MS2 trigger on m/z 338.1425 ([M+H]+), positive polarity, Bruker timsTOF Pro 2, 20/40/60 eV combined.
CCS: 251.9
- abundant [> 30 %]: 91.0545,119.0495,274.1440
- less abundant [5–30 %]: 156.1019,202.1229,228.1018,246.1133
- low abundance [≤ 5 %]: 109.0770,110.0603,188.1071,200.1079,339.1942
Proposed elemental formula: C17H23NO4S. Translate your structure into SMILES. CCOC(=O)C1(S(C)=O)CCN(C(=O)c2ccccc2C)CC1.
